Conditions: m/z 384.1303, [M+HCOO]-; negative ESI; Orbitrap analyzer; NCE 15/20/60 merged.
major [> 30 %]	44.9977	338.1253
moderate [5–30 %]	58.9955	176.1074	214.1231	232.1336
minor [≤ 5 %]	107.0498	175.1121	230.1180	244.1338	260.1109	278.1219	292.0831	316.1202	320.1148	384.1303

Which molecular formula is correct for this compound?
C17H25NO2S2
Proposed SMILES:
CC(C)(C)c1ccc(C(=O)NCC2(O)CSCCSC2)cc1
